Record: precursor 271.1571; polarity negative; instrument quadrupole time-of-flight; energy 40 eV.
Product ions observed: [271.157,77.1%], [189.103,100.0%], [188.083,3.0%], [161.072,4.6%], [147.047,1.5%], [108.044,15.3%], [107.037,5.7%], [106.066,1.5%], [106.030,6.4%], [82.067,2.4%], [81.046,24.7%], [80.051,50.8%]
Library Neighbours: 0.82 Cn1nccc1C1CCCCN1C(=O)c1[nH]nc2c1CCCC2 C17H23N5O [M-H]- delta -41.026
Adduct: [M-H]-
Candidate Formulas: C7H22ClFN8 (+1.4 ppm), C15H20N4O (+2.4 ppm), C14H25ClN2O (-4.3 ppm), C9H22F2N4O3 (-6.0 ppm), C12H24N4OS (-9.9 ppm); 11 CHNOPSFCl formulas within 10 ppm
Formula: C15H20N4O
Rdbe: 8
Name: 2-(1-methyl-1H-pyrazol-5-yl)-1-(4-methyl-1H-pyrrole-3-carbonyl)piperidine
Smiles: Cc1c[nH]cc1C(=O)N1CCCCC1c1ccnn1C
